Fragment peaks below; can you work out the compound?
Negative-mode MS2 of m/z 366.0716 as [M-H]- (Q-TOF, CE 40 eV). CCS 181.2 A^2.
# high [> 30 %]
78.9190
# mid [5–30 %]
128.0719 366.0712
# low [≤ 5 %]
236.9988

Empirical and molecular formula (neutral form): C17H22BrNO3. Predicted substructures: carboxylic acid, amide, benzene ring, piperidine, aryl bromide. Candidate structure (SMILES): CCC(Cc1ccccc1Br)C(=O)N1CCC(C(=O)O)CC1.
